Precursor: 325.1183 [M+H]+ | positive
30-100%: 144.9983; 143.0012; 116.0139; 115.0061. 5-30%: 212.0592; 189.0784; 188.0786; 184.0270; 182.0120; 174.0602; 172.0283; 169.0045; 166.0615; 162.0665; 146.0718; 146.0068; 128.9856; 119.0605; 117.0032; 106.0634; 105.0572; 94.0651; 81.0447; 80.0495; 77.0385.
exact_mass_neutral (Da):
324.1102
Formulas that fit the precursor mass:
C13H17ClN6O2 (+2.7 ppm), C18H19ClF2O (+5.5 ppm), C17H21ClO4 (-5.6 ppm), C11H21FN4O2S2 (+6.3 ppm); 65 CHNOPSFCl formulas within 10 ppm
Write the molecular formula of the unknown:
C13H17ClN6O2
Write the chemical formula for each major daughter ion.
212.0592 C9H11ClN3O+, 182.0120 C7H5ClN3O+, 172.0283 C6H7ClN3O+, 166.0615 C7H8N3O2+, 143.0012 C5H4ClN2O+, 115.0061 C4H4ClN2+, 81.0447 C4H5N2+, 80.0495 C5H6N+
Annotated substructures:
methoxy; pyrrolidine; pyrimidine; aryl chloride
Structural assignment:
COc1ncc(Cl)c(N2CC(OC)C(c3cn(C)nn3)C2)n1
Which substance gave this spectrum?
5-chloro-2-methoxy-4-[(3S,4S)-3-methoxy-4-(1-methyl-1H-1,2,3-triazol-4-yl)pyrrolidin-1-yl]pyrimidine
Instrument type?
Bruker timsTOF Pro 2
CE:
60 eV
Collision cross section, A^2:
172.1
